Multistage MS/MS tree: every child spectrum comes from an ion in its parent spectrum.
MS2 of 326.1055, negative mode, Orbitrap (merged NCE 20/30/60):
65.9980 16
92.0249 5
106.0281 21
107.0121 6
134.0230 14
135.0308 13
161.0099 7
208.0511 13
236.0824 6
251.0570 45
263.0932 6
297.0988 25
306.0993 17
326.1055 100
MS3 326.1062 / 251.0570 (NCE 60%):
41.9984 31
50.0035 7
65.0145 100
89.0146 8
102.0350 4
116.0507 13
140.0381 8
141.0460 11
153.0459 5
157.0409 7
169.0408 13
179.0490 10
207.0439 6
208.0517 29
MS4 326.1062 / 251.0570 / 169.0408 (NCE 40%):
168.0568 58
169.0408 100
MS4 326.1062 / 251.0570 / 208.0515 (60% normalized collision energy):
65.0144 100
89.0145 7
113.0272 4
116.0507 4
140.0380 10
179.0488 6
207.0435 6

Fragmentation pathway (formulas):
C16H13FN5O2-, minus C3H6FN gives C13H7N4O2-, minus CHNO gives C12H6N3O-
adduct: [M-H]-
formula: C16H14FN5O2
smiles: c1(F)ccccc1CN(C(=O)c1[nH]nc2c(=O)[nH]cnc12)C1CC1
